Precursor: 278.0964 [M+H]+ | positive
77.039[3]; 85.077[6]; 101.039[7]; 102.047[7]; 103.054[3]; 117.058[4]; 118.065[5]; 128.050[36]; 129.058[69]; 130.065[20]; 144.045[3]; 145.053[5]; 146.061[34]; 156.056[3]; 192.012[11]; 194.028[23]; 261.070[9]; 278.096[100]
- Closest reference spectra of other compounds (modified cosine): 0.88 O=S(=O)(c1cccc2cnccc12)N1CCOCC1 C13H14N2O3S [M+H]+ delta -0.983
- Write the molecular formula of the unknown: C13H15N3O2S
- Looking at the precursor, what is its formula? C13H16N3O2S+
- Connectivity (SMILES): NC1CCN(S(=O)(=O)c2cccc3cnccc23)C1
- Library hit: (3S)-1-(isoquinoline-5-sulfonyl)pyrrolidin-3-amine
- MS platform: Bruker timsTOF Pro 2
- Energy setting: stepped 20/40/60 eV
- CCS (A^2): 162.6
